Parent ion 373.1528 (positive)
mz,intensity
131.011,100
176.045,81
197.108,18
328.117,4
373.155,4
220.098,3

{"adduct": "[M+Na]+", "formula": "C21H22N2O3", "rdbe": "12", "smiles": "OCCOc1ccccc1OCc1nn(-c2ccccc2)c2c1CCC2", "instrument": "Bruker timsTOF Pro 2", "collision_energy": "40 eV", "ccs": "256.5"}
